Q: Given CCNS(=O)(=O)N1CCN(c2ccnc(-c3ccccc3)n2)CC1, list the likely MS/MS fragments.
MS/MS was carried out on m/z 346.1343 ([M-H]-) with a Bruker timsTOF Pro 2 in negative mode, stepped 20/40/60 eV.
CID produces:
239.1306 100 C14H15N4-
346.1349 86 C16H20N5O2S-
170.0726 28 C10H8N3-
196.0883 25 C12H10N3-
169.0772 7 C11H9N2-
108.0128 3 C2H6NO2S-
149.0385 2 C4H9N2O2S-
184.0875 2
Collision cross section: 188.1
